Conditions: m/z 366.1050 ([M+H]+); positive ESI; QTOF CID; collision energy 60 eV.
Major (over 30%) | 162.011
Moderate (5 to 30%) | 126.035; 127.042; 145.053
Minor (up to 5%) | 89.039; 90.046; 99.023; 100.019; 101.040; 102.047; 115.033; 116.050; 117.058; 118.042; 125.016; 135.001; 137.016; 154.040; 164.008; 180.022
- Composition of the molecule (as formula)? C17H20ClN3O2S
- What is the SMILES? C1OC(c2ccccc2Cl)CN(C(=O)c2snnc2CC)C1(C)C
- Annotated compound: 2-(2-chlorophenyl)-4-(4-ethyl-1,2,3-thiadiazole-5-carbonyl)-5,5-dimethylmorpholine
